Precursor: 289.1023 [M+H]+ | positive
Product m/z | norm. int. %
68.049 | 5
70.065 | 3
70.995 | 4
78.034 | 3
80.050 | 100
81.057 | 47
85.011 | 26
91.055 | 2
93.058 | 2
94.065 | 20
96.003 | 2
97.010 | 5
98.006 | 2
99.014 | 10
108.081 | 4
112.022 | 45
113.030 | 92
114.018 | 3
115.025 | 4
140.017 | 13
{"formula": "C12H17FN2O3S", "smiles": "CCOC(=O)c1sc(NC(=O)NCCCF)cc1C", "instrument": "Bruker timsTOF Pro 2", "collision_energy": "60 eV", "ccs": "168.7"}
